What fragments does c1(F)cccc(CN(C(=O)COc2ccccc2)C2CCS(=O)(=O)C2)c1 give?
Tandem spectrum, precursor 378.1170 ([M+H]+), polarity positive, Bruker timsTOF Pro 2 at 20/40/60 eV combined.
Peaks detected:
|m/z|RelativeIntensity|assignment|
|---|---|---|
|109.045|1000|C7H6F+|
|256.081|127|C12H15FNO2S+|
|215.087|119||
|148.043|109|C5H10NO2S+|
|83.029|75||
|107.050|71|C7H7O+|
|77.039|61|C6H5+|
|378.118|55|C19H21FNO4S+|
|136.043|52|C4H10NO2S+|
|165.070|26||
